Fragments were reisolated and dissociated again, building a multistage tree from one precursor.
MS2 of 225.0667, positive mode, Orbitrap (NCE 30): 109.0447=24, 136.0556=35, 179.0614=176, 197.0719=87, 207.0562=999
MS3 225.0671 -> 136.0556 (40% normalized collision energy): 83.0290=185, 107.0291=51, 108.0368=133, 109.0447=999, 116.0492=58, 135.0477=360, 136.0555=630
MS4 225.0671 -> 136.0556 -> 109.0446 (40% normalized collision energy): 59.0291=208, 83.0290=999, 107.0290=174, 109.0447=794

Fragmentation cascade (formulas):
C10H10FN2O3+ -(C2H3NO3)-> C8H7FN+ -(CHN)-> C7H6F+
1. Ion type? [M+H]+
2. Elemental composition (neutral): C10H9FN2O3
3. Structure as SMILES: c1(N2CCNC2=O)ccc(F)c(C(=O)O)c1
